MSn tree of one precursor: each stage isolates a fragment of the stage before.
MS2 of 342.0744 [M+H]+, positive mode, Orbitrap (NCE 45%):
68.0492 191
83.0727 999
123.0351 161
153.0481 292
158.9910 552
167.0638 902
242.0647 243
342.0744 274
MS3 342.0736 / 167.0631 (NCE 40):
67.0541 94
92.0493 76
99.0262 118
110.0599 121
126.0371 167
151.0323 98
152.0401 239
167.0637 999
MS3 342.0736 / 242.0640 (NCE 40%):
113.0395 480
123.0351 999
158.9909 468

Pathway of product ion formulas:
C14H17FN3O2S2+, minus C6H6FNO2S gives C8H11N2S+
C14H17FN3O2S2+, minus C3H4N2S gives C11H13FNO2S+
Question: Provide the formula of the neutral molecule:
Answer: C14H16FN3O2S2
Question: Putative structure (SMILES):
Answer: Cc1nnc(C2CCCN(S(=O)(=O)c3ccc(F)cc3)C2)s1
